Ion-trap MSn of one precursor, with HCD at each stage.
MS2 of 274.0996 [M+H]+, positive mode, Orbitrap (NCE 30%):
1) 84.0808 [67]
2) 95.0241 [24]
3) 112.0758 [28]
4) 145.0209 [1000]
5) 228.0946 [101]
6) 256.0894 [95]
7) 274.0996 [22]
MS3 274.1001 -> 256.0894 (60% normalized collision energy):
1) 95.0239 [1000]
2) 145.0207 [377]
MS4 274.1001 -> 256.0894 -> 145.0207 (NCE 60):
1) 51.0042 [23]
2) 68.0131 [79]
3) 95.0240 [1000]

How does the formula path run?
C11H14F2N3O3+ -(H2O)-> C11H12F2N3O2+ -(C6H9NO)-> C5H3F2N2O+
{"formula": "C11H13F2N3O3", "smiles": "N1(C(=O)c2cnn(C(F)F)c2)CCCC(C(=O)O)C1"}
